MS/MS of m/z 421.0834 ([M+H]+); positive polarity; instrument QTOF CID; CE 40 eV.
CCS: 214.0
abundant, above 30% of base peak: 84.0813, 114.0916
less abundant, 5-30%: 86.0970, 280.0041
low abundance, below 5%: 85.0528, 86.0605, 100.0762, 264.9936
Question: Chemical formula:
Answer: C19H18Cl2N4O3
Question: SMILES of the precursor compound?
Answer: CCN1CCOC(c2nc(-c3ccc(Oc4cccc(Cl)c4Cl)nc3)no2)C1
